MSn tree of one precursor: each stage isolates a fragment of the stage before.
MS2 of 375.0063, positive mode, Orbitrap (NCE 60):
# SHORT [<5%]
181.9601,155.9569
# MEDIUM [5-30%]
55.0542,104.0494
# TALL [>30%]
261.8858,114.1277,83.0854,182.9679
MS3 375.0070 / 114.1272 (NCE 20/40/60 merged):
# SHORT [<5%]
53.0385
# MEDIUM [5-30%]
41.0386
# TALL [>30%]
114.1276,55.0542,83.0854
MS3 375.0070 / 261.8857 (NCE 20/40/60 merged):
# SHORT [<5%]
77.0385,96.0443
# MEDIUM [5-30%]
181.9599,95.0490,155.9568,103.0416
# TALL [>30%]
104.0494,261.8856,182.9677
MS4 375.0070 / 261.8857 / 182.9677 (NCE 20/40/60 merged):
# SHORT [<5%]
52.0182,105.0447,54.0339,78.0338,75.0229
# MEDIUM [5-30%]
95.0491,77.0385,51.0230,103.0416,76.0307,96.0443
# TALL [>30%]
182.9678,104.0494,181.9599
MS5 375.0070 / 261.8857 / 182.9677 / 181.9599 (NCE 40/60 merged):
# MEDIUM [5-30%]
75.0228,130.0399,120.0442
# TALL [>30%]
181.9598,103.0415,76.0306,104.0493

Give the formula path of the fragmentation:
C14H21Br2N2+, minus C7H5Br2N gives C7H16N+
C14H21Br2N2+, minus C7H15N gives C7H6Br2N+, minus Br gives C7H6BrN+, minus H gives C7H5BrN+
Which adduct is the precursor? [M+H]+. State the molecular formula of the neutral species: C14H20Br2N2. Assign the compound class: Phenylmethylamines. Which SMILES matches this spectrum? CN(Cc1cc(Br)cc(Br)c1N)C1CCCCC1. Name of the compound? bromhexine.
